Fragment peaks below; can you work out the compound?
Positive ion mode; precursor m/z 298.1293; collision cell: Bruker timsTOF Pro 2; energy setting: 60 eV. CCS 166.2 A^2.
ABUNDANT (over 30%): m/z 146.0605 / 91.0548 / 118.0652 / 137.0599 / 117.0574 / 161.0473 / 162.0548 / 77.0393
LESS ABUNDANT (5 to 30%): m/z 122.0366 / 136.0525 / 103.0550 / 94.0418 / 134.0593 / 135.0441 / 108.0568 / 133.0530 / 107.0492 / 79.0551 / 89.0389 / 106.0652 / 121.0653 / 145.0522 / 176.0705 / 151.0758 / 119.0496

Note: [M+H]+ assumed; M = 298.1293 - 1.0073 = 297.1220 Da.
How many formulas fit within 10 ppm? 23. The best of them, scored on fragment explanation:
C10H16ClN9 +1.0 ppm, 100%
C15H15N5O2 -1.9 ppm, 100%
C14H19NO6 +2.6 ppm, 100%
On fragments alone C14H19NO6 and C10H16ClN9 are a draw. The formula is C14H19NO6 (+2.6 ppm, RDBE 6).
Subformula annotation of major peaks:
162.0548 C9H8NO2+, loss of C5H12O4
161.0473 C9H7NO2+, loss of C5H13O4
146.0605 C9H8NO+, loss of C5H12O5
137.0599 C8H9O2+, loss of C6H11NO4
122.0366 C7H6O2+, loss of C7H14NO4
118.0652 C8H8N+, loss of C6H12O6
117.0574 C8H7N+, loss of C6H13O6
91.0548 C7H7+, loss of C7H13NO6; benzyl/tropylium
77.0393 C6H5+, loss of C8H15NO6; phenyl
Explained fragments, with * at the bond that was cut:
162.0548 *NC(*)Cc1ccc(O)c(OC)c1
137.0599 *Cc1ccc(O)c(OC)c1
122.0366 *c1ccc(O)c(OC)c1
Candidate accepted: CCOCC(=O)NC(Cc1ccc(O)c(OC)c1)C(=O)O, C14H19NO6.
